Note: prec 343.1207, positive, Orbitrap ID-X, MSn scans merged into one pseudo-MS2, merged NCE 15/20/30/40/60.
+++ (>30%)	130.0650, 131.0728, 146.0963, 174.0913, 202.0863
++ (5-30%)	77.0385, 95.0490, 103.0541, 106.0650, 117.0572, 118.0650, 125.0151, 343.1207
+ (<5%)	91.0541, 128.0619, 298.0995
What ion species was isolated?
[M+H]+
Possible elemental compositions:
C19H19ClN2O2 (-0.2 ppm), C9H17ClF2N8O2 (+0.9 ppm), C17H18N4O2S (-4.7 ppm); 36 CHNOPSFCl formulas within 5 ppm
Give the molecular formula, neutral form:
C19H19ClN2O2
Exercise: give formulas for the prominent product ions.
202.0863 C12H12NO2+, 174.0913 C11H12NO+, 146.0963 C10H12N+, 131.0728 C9H9N+, 130.0650 C9H8N+, 125.0151 C7H6Cl+, 118.0650 C8H8N+, 117.0572 C8H7N+
Name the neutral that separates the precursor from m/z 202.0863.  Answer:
C7H8ClN
What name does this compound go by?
N-[(2-CHLOROPHENYL)METHYL]-2-(3,3-DIMETHYL-2-OXO-2,3-DIHYDRO-1H-INDOL-1-YL)ACETAMIDE
Give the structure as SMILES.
CC1(C)C(=O)N(CC(=O)NCc2ccccc2Cl)c2ccccc21
